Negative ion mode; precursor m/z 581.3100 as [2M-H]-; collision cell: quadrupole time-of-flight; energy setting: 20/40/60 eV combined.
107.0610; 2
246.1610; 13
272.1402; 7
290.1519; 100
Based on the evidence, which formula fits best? C15H21N3O3. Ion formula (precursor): C30H41N6O6-. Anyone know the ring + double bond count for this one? 7. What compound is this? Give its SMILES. O=C(O)CCC1CCCN(C(=O)c2cc(C3CC3)[nH]n2)C1. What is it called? 3-[1-(5-cyclopropyl-1H-pyrazole-3-carbonyl)piperidin-3-yl]propanoic acid.
